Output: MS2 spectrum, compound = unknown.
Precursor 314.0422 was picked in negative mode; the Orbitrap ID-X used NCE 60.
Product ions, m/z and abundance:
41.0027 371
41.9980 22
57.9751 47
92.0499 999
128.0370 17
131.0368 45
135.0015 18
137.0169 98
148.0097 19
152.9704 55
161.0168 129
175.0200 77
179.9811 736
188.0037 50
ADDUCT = [M-H]-
FRAGMENTS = 179.9811 C7H4N2S2-, 137.0169 C6H5N2S-, 92.0499 C6H6N-, 57.9751 CNS-, 41.0027 C2HO-
DIAGNOSTIC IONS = 41.9980 = cyanate
FORMULA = C15H13N3OS2
GROUPS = amide; thioether; benzene ring
SMILES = O=C(CSCc1ccc2nsnc2c1)Nc1ccccc1
